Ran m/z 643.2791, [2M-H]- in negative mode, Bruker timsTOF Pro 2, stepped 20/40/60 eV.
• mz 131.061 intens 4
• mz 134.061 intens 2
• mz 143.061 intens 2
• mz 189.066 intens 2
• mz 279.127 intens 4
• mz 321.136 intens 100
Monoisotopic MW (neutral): 322.1430. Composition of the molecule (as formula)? C18H18N4O2. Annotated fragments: 321.136 C18H17N4O2-, 279.127 C16H15N4O-, 131.061 C8H7N2-. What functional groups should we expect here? amide, benzene ring, imidazole. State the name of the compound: N-[2-(1H-1,3-benzodiazol-2-yl)ethyl]-4-acetamidobenzamide. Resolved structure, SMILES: [nH]1c(CCNC(=O)c2ccc(NC(C)=O)cc2)nc2ccccc12.
